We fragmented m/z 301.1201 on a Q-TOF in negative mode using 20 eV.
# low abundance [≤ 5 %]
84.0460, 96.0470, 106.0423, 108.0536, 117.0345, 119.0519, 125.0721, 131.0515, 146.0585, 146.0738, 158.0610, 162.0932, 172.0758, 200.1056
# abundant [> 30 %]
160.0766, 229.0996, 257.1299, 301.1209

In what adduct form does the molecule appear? [M-H]-
Which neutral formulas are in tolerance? C9H24ClN4O3P (-0.3 ppm), C16H18N2O4 (+2.4 ppm), C12H22F3O3P (+5.0 ppm); 40 CHNOPSFCl formulas within 10 ppm
Give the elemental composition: C16H18N2O4
Q: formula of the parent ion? C16H17N2O4-
Exercise: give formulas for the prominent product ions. 257.1299 C15H17N2O2-, 229.0996 C13H13N2O2-, 160.0766 C10H10NO-, 125.0721 C6H9N2O-
In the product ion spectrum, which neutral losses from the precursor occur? CO2 (carbon dioxide) to 257.1299
What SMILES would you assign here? CN(Cc1cc2ccccc2o1)C(=O)C1CCC(C(=O)O)N1
